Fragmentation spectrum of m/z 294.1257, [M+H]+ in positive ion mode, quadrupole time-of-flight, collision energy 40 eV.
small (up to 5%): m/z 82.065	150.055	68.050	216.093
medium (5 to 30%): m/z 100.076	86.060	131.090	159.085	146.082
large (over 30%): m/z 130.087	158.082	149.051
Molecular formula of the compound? C14H16FN3O3. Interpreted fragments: 158.082 C7H12NO3+, 149.051 C8H6FN2+, 146.082 C6H12NO3+, 130.087 C6H12NO2+, 100.076 C5H10NO+, 86.060 C4H8NO+, 82.065 C5H8N+. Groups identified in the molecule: ester, alcohol, methoxy, tertiary amine, benzene ring, pyrrolidine, imidazole. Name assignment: methyl 1-[(4-fluoro-1H-1,3-benzodiazol-2-yl)methyl]-4-hydroxypyrrolidine-2-carboxylate. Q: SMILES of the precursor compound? COC(=O)C1CC(O)CN1Cc1nc2c(F)cccc2[nH]1.
